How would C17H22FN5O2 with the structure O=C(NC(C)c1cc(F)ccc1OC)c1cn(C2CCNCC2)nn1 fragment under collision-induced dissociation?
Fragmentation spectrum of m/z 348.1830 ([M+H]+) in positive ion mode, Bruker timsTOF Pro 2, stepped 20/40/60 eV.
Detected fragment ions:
67.0530:11[C5H7+] 82.0670:10 84.0798:40[C5H10N+] 103.0525:24[C8H7+] 103.0605:11 111.0566:14 138.0477:20 139.0511:11 151.0580:17 151.0786:10[C9H10FN+] 153.0702:100 196.1159:13 204.1402:9
Collision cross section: 199.0
